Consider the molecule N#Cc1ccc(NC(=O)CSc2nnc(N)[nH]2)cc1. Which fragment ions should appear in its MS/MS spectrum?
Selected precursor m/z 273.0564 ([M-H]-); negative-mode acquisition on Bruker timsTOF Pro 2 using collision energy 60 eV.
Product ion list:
90.0349; 9 = C6H4N- / 114.0008; 25 / 115.0082; 4 = C2H3N4S- / 115.0301; 3 = C7H3N2- / 117.0463; 100 = C7H5N2- / 127.0112; 3 / 142.0411; 5
CCS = 160.1
